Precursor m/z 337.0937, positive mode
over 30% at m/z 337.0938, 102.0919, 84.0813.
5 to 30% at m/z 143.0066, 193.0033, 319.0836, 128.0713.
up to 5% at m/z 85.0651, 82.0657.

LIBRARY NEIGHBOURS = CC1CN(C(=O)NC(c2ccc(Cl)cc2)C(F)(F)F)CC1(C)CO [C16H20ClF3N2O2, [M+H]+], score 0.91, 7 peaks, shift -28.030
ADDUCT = [M+H]+
NEUTRAL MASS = 336.0852
FORMULA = C14H16ClF3N2O2
RDBE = 6
GROUPS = alcohol; urea; benzene ring; pyrrolidine; trifluoromethyl; aryl chloride
SMILES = O=C(NC(c1ccc(Cl)cc1)C(F)(F)F)N1CCCC1CO
NAME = N-[1-(4-chlorophenyl)-2,2,2-trifluoroethyl]-2-(hydroxymethyl)pyrrolidine-1-carboxamide
INSTRUMENT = Bruker timsTOF Pro 2
COLLISION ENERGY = stepped 20/40/60 eV
CCS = 175.4
